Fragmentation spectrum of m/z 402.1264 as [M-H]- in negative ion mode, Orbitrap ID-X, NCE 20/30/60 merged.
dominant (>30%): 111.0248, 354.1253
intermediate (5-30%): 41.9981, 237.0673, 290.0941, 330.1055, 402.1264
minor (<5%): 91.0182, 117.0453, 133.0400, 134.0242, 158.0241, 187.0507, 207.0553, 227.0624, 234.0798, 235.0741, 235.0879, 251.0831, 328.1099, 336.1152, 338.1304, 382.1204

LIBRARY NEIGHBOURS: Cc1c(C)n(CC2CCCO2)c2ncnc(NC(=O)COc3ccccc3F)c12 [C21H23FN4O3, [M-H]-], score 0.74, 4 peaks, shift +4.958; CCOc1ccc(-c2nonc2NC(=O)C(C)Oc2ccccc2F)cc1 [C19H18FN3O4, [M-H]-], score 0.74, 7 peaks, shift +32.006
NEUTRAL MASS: 403.1332
FORMULA: C23H18FN3O3
FRAGMENTS: 111.0248 C6H4FO-; 41.9981 CNO-
DIAGNOSTIC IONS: 41.9981 = cyanate
SMILES: c1(-c2ccccc2)noc(-c2ccc(NC(=O)C(C)Oc3ccccc3F)cc2)n1
